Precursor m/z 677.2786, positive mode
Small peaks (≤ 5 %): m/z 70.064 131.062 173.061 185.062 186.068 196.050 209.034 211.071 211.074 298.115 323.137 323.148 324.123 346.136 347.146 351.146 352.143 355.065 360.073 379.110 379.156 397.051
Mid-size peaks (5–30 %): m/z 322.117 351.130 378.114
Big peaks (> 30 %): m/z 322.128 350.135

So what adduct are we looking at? [2M+Na]+. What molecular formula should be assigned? C15H17N7O2. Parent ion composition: C30H34N14NaO4+. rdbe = 11. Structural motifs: amide; benzene ring. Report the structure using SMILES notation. Cc1noc(C(C)NC(=O)C(C)n2nnc(-c3ccccc3)n2)n1. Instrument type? Bruker timsTOF Pro 2. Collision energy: 20/40/60 eV combined. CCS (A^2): 245.1.
